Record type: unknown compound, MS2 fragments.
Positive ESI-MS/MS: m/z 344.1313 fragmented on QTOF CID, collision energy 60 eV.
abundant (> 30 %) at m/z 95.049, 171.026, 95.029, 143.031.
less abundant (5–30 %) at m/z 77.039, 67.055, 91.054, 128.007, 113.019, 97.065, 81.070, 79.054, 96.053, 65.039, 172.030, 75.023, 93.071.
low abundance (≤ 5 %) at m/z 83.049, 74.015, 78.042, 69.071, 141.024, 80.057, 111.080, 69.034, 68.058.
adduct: [M+H]+
neutral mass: 343.1231
precursor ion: C16H20F2NO5+
fragments: 171.026 C8H5F2O2+, 143.031 C7H5F2O+, 128.007 C6H2F2O+, 95.049 C6H7O+, 95.029 C6H4F+, 91.054 C7H7+, 77.039 C6H5+, 67.055 C5H7+
diagnostic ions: 77.039 = phenyl
formula: C16H19F2NO5
rdbe: 7
groups: carboxylic acid; amide; methoxy; benzene ring; aryl fluoride
smiles: c1(OC)ccc(F)c(C(=O)NCC(C(=O)O)C2CCOCC2)c1F
